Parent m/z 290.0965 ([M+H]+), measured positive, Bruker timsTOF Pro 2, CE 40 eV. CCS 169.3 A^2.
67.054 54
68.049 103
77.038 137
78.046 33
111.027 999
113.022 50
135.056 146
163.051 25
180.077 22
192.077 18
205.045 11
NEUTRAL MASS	289.0885
FORMULA	C14H15N3O2S
FRAGMENTS	135.056 C7H7N2O+, 111.027 C6H7S+
RDBE	9
SMILES	O=C(NCCc1ccsc1)c1cc(=O)[nH]c(C2CC2)n1
